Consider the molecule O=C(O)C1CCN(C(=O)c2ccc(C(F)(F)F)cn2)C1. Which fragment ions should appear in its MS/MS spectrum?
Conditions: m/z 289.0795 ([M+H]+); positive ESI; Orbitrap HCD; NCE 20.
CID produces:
# abundant
192.0268, 271.0692, 289.0798
# less abundant
98.0600, 164.0319
# low abundance
99.0440, 137.0710, 243.0741
